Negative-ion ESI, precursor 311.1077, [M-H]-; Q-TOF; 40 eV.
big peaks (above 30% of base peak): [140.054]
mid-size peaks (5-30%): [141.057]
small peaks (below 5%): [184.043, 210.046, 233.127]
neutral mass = 312.1144
formula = C14H20N2O4S
precursor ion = C14H19N2O4S-
rdbe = 6
groups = carboxylic acid, amide, morpholine, thiazole
smiles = CC(C)Cc1nc(C(=O)N2CCOC(CC(=O)O)C2)cs1
